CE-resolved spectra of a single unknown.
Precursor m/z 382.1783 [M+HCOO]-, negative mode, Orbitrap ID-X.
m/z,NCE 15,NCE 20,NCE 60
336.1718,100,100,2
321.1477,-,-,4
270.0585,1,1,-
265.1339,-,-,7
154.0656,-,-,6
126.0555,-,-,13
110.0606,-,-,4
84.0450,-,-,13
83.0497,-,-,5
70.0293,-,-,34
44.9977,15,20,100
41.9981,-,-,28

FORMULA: C20H23N3O2
SMILES: CC(NC(=O)C1(C)CCC(=O)NC1)c1ccc(-c2cccnc2)cc1
